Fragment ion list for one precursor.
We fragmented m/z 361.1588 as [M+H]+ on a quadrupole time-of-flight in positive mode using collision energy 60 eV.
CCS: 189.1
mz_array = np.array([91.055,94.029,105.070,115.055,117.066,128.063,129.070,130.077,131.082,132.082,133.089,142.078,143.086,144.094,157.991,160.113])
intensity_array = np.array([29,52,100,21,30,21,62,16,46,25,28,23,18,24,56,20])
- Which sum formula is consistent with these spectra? C19H24N2O3S
- Structure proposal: O=S(=O)(c1cnccc1OCC)N1CC(c2ccc(C)cc2)CC1C
